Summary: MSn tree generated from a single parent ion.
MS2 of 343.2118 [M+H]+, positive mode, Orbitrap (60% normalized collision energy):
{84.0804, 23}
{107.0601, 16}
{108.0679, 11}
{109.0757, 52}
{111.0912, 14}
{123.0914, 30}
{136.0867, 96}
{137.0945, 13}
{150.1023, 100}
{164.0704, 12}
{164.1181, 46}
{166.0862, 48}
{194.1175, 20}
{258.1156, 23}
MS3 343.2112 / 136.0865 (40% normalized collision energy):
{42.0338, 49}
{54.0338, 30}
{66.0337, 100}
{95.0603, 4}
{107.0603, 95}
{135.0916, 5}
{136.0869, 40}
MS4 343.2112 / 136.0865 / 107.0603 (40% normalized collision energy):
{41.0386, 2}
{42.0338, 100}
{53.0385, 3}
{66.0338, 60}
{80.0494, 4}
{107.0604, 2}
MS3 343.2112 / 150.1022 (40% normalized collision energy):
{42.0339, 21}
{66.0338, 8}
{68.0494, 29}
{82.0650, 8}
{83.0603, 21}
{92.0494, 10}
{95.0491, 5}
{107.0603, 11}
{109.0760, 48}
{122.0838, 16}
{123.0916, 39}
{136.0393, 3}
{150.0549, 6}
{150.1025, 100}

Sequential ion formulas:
C19H27N4O2+, minus C12H17NO2 gives C7H10N3+, minus CH3N gives C6H7N2+
C19H27N4O2+, minus C11H15NO2 gives C8H12N3+
Formula	C19H26N4O2
Smiles	O(C)c1cc(OC)cc(N2CCCN(c3cc(C)nc(C)n3)CC2)c1
